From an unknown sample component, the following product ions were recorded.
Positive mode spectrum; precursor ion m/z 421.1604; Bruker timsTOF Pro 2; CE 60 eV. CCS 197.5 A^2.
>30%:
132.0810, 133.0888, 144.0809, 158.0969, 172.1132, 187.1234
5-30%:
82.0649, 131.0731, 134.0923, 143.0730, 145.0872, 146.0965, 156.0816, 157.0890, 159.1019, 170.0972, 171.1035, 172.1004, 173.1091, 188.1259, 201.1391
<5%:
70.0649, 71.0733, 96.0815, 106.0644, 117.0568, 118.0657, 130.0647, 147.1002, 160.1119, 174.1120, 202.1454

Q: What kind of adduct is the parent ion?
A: [M+H]+
Q: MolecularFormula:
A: C21H25FN2O4S
Q: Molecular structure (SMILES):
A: COc1cc(F)c(S(=O)(=O)N2c3ccc(C)cc3C3CN(C)CCC32)cc1OC
Q: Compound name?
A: (4aR,9bS)-5-(2-fluoro-4,5-dimethoxybenzenesulfonyl)-2,8-dimethyl-1H,2H,3H,4H,4aH,5H,9bH-pyrido[4,3-b]indole
